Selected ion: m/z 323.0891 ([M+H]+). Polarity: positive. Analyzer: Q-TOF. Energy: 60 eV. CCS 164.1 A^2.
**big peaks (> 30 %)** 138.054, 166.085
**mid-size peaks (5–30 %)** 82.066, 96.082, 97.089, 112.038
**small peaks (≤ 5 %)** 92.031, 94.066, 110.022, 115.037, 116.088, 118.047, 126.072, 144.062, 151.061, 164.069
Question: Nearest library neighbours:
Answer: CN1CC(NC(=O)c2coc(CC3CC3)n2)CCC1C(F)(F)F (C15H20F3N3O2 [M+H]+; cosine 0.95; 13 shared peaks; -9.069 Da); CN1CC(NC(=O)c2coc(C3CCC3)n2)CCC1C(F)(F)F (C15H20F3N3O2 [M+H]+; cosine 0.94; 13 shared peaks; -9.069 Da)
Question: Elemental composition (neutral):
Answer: C12H14ClF3N4O
Question: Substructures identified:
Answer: amide; tertiary amine; piperidine; pyrimidine; trifluoromethyl; aryl chloride
Question: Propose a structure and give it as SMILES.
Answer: CN1CC(NC(=O)c2ncncc2Cl)CCC1C(F)(F)F
Question: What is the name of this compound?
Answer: 5-chloro-N-[1-methyl-6-(trifluoromethyl)piperidin-3-yl]pyrimidine-4-carboxamide
